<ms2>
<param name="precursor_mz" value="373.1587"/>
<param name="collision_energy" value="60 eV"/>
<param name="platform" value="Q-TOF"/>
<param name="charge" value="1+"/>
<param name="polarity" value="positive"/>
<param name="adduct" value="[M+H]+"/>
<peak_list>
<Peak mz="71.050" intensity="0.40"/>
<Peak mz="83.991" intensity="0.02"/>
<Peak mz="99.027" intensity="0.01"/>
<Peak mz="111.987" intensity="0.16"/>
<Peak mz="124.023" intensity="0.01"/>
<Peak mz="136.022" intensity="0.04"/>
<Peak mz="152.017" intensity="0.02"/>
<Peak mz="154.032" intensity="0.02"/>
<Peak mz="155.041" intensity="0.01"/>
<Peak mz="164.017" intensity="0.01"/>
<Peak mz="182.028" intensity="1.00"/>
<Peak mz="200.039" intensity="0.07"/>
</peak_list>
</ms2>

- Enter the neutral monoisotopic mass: 372.1508
- Top-ranked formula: C20H24N2O3S
- Major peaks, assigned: 182.028 C8H8NO2S+; 111.987 C4H2NOS+; 71.050 C4H7O+
- 2D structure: Cc1ccc(OC2CCN(C(=O)c3csc(C4CCCO4)n3)CC2)cc1
- Compound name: 4-(4-methylphenoxy)-1-[2-(oxolan-2-yl)-1,3-thiazole-4-carbonyl]piperidine
